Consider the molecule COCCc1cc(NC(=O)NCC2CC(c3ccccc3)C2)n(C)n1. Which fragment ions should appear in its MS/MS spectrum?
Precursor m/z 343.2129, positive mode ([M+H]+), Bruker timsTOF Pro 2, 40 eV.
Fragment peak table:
# Intense
124.0872 [C6H10N3+], 150.0666 [C7H8N3O+]
# Moderate
156.1134 [C7H14N3O+], 182.0932 [C8H12N3O2+]
# Faint
80.0499 [C5H6N+], 83.0609 [C4H7N2+], 95.0611 [C5H7N2+], 97.0765 [C5H9N2+], 107.0609 [C6H7N2+], 109.0641
